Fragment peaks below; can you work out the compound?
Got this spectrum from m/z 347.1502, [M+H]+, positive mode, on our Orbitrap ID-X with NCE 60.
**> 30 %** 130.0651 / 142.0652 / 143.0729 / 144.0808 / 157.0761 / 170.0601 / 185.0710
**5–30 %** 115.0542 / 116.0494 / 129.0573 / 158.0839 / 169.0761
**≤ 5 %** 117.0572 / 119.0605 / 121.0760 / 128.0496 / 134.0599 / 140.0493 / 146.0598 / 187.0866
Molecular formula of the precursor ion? C20H19N4O2+. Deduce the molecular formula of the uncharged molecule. C20H18N4O2. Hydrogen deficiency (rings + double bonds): 14. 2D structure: CC(=O)Nc1ccc(C=NNC(=O)c2cc3ccccc3nc2C)cc1.
